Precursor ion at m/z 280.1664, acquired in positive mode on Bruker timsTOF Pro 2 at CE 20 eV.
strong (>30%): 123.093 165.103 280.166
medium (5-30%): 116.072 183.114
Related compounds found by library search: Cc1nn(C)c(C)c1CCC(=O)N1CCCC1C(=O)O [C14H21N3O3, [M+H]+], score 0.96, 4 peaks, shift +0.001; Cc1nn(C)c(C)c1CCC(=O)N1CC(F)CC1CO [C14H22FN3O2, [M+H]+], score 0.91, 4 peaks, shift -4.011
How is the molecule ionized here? [M+H]+
Formula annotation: C14H21N3O3
What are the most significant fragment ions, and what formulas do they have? 165.103 C9H13N2O+; 123.093 C7H11N2+; 116.072 C5H10NO2+
Any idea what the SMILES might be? Cc1nn(C)c(C)c1CCC(=O)N(CC(=O)O)C1CC1
